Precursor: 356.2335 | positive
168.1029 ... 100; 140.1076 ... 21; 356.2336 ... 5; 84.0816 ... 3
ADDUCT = [M+H]+
NEUTRAL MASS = 355.2260
CANDIDATE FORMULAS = C21H29N3O2 (+0.7 ppm), C18H33ClF3N (+2.4 ppm), C17H35ClFNO3 (-7.7 ppm); 29 CHNOPSFCl formulas within 10 ppm
FORMULA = C21H29N3O2
DIAGNOSTIC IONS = 84.0816 = tetrahydropyridinium (piperidine type)
SMILES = CCC(=O)N1CCCCC1C(=O)N1CCCN2c3ccccc3CC2C1
NAME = 1-(2-{1H,2H,3H,4H,5H,11H,11aH-[1,4]diazepino[1,2-a]indole-2-carbonyl}piperidin-1-yl)propan-1-one
INSTRUMENT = Bruker timsTOF Pro 2
COLLISION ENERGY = 20 eV
CCS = 180.1
